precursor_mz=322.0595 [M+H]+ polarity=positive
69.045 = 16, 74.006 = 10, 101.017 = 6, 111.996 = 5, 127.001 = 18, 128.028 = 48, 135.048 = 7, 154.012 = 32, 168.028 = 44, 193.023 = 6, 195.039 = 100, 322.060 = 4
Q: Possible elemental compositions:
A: C13H12FN5S2 (+1.3 ppm), C17H11ClF3N (-3.1 ppm), C12H17ClFN3S2 (-4.4 ppm); 38 CHNOPSFCl formulas within 5 ppm
Q: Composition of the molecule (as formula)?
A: C13H12FN5S2
Q: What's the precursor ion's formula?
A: C13H13FN5S2+
Q: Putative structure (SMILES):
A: Fc1ccc2nc(N3CCN(c4cnsn4)CC3)sc2c1
Q: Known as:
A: 6-fluoro-2-[4-(1,2,5-thiadiazol-3-yl)piperazin-1-yl]-1,3-benzothiazole
Q: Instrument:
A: Orbitrap ID-X
Q: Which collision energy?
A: NCE 60
